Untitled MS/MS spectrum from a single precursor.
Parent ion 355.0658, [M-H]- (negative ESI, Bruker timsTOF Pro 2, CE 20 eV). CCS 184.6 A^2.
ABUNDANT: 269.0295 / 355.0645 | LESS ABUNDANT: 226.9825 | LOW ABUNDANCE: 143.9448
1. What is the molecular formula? C15H21BrN2O3
2. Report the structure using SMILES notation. CC(CN(C(=O)c1cc(Br)cn1C(C)C)C1CC1)C(=O)O
